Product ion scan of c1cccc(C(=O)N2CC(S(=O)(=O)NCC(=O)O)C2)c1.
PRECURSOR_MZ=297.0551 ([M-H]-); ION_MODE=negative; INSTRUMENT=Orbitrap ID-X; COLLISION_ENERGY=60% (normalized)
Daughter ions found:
mz,intensity,formula
41.9981,263,CNO-
52.0188,78,C3H2N-
54.0345,86,C3H4N-
63.9620,999,O2S-
64.9698,264,HO2S-
79.9808,82,H2NO2S-
82.0294,109,C4H4NO-
93.9965,78,CH4NO2S-
120.0451,101,C7H6NO-
133.0655,317,C9H9O-
160.0764,551,C10H10NO-
183.0114,77,
